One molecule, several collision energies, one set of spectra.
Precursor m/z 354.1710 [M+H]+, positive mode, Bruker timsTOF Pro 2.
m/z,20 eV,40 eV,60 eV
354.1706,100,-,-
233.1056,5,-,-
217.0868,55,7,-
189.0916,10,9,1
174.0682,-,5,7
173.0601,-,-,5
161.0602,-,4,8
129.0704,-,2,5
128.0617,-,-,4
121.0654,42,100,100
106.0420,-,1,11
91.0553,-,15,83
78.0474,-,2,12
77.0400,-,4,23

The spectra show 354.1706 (C21H24NO4+) as the strongest signal at low energy, with 121.0654 (C8H9O+) taking its place at high energy.
Fragments	217.0868 C13H13O3+, 189.0916 C12H13O2+, 121.0654 C8H9O+, 106.0420 C7H6O+, 91.0553 C7H7+, 78.0474 C6H6+, 77.0400 C6H5+
Formula	C21H23NO4
Smiles	COc1cccc(CNC(=O)C2CC23CCOc2ccc(OC)cc23)c1
